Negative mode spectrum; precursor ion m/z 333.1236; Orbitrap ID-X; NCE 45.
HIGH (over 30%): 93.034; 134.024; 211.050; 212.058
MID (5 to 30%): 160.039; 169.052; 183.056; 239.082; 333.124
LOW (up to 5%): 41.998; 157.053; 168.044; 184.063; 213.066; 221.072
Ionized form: [M-H]-. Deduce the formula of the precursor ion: C20H17N2O3-. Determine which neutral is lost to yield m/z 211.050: C8H10O. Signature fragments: 41.998 = cyanate. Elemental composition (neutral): C20H18N2O3. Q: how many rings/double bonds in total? 13. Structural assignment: O=C(Nc1cccc(OCCOc2ccccc2)c1)c1cccnc1.
